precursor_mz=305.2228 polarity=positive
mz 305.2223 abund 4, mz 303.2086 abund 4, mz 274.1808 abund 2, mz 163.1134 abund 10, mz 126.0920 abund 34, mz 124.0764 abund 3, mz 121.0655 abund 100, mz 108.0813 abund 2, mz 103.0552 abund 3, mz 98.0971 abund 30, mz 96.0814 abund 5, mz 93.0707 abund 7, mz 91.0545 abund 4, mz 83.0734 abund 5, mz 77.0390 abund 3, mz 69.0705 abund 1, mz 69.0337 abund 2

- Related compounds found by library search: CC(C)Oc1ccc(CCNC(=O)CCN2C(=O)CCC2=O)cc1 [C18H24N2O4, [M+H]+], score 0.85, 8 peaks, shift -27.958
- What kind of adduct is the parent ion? [M+H]+
- Which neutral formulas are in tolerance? C18H28N2O2 (+1.5 ppm), C15H29FN2O3 (-2.3 ppm), C17H33ClO2 (-4.6 ppm); 9 CHNOPSFCl formulas within 10 ppm
- Formula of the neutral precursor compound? C18H28N2O2
- Anything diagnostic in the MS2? 91.0545 = benzyl/tropylium; 77.0390 = phenyl
- SMILES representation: c1cc(CCNC(=O)C2CCN(C)C2C)ccc1OC(C)C
- Which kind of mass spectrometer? Bruker timsTOF Pro 2
- Which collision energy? 40 eV
- CCS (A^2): 179.5
